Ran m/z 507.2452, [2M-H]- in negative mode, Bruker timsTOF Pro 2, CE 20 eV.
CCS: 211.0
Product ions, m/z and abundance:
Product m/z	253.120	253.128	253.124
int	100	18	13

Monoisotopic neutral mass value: 254.1267. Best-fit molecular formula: C12H18N2O4.
